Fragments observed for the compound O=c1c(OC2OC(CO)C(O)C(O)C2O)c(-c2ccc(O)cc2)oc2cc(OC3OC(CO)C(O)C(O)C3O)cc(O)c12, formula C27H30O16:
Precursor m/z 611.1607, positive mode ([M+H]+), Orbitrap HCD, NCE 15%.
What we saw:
- MAJOR, > 30 %: 287.0553 [C15H11O6+], 449.1081 [C21H21O11+]
- MINOR, ≤ 5 %: 85.0281 [C4H5O2+], 145.0492 [C6H9O4+]
